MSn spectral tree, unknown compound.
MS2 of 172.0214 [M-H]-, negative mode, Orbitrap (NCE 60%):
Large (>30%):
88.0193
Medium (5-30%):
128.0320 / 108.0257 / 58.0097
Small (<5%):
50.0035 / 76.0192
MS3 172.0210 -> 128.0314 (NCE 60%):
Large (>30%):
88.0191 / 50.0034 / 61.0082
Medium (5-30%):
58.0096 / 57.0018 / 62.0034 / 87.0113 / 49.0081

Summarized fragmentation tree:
C7H4F2NO2- -(CO2)-> C6H4F2N-
FORMULA: C7H5F2NO2
NAME: 6-(DIFLUOROMETHYL)NICOTINIC ACID
SMILES: O=C(O)c1ccc(C(F)F)nc1
